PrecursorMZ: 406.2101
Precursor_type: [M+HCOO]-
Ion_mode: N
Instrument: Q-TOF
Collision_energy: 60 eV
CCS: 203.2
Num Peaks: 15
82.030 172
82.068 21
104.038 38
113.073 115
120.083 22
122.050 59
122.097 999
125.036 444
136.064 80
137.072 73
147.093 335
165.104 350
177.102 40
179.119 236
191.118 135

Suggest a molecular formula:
C18H27N5O3
SMILES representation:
CC(C)Cc1c[nH]c(C(=O)N2CC(N(C)C(=O)C3(NC(N)=O)CC3)C2)c1
